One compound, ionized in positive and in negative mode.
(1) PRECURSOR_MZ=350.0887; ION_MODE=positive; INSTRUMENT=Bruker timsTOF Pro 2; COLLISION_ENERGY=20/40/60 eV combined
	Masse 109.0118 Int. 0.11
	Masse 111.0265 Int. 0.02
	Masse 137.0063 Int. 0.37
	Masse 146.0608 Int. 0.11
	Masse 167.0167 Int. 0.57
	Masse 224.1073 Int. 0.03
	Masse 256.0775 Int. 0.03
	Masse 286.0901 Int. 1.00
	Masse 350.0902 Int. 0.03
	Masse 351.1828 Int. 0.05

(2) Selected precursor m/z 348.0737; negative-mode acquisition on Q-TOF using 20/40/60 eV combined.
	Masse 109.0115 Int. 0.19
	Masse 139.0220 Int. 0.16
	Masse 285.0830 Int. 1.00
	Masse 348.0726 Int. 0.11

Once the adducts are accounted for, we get 349.0814 from 350.0887 as [M+H]+; 349.0810 from 348.0737 as [M-H]-.
Formula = C17H19NO3S2
Fragments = from the [M+H]+ precursor, 286.0901 C16H16NO2S+; 167.0167 C8H7O2S+; 146.0608 C9H8NO+; 137.0063 C7H5OS+; 109.0118 C6H5S+
Smiles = Cc1c(CS(C)=O)cccc1NC(=O)c1cc2c(s1)CCOC2
